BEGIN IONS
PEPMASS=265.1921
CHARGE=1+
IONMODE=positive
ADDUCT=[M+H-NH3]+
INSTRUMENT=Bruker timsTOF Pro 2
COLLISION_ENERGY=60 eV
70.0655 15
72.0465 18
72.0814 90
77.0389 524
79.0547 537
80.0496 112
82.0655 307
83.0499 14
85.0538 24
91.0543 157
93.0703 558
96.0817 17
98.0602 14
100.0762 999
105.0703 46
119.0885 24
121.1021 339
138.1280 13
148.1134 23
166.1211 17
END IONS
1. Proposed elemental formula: C15H27N3O2
2. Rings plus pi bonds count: 4
3. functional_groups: amide, primary amine, secondary amine, morpholine
4. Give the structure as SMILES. CC1OCCNC1C(=O)NC1C2CCCC1CC(N)C2
